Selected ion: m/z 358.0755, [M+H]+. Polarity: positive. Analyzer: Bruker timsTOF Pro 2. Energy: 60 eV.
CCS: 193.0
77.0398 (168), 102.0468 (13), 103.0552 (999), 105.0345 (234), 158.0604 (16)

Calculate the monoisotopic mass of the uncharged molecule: 357.0671. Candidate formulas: C18H15NO5S (+3.2 ppm), C7H19F3N5O2PS2 (+3.5 ppm), C16H12FN5O2S (-3.8 ppm), C24H8FN3 (-5.6 ppm); 117 CHNOPSFCl formulas within 10 ppm. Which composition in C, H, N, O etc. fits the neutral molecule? C18H15NO5S. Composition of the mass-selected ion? C18H16NO5S+. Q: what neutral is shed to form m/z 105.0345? C11H11NO4S. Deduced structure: CS(=O)(=O)c1cccc(C(=O)OCc2ncc(-c3ccccc3)o2)c1.
